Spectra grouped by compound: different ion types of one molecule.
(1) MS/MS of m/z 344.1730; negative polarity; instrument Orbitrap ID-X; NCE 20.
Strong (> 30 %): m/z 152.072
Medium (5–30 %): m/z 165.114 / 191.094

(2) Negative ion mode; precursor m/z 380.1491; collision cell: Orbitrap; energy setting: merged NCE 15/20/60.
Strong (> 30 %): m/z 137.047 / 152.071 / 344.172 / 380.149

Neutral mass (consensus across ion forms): 345.1803 from 344.1730 as [M-H]-; 345.1797 from 380.1491 as [M+Cl]-
Provide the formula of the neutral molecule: C17H23N5O3. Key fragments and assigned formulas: from the [M+Cl]- precursor, 344.172 C17H22N5O3-. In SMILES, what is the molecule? COc1cc(NC(=O)Nc2c(C)nc(N(C)C)nc2C)cc(OC)c1.
